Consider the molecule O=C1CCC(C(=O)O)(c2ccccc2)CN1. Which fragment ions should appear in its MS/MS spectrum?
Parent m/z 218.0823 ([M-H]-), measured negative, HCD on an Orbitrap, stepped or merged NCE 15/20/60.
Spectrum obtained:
INTENSE [30-100%]: 41.9982 131.0865
MODERATE [5-30%]: 174.0921
